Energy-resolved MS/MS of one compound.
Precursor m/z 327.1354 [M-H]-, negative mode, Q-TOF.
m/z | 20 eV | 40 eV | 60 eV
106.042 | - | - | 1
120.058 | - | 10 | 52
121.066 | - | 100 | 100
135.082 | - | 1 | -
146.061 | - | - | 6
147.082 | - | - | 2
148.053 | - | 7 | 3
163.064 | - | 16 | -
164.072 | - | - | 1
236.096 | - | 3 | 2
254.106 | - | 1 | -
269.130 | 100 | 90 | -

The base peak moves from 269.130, C16H17N2O2-, at the lowest energy to 121.066, C8H9O-, at the highest.
{"fragments": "269.130 C16H17N2O2-, 163.064 C9H9NO2-, 121.066 C8H9O-, 120.058 C8H8O-", "formula": "C18H20N2O4", "smiles": "Cc1cc(C(=O)NC(C)c2cccnc2)cc(C)c1OCC(=O)O"}
